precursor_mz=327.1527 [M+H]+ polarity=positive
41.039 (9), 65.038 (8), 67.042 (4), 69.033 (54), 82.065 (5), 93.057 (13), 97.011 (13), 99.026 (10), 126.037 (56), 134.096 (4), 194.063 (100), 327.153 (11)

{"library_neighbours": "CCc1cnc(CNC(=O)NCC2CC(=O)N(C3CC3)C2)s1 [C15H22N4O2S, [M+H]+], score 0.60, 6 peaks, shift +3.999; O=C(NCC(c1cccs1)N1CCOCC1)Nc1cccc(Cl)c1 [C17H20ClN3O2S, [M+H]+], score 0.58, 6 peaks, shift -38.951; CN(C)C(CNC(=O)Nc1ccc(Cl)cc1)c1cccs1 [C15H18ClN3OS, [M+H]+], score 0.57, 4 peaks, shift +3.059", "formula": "C19H22N2OS", "fragments": "194.063 C10H12NOS+, 126.037 C6H8NS+, 99.026 C5H7S+, 97.011 C5H5S+, 93.057 C6H7N+, 82.065 C5H8N+, 69.033 C4H5O+, 41.039 C3H5+", "rdbe": "10", "smiles": "O=C(NCC(c1ccsc1)N1CCc2ccccc2C1)C1CC1", "instrument": "Orbitrap ID-X, MSn scans merged into one pseudo-MS2", "collision_energy": "merged NCE 20/30/40/60"}
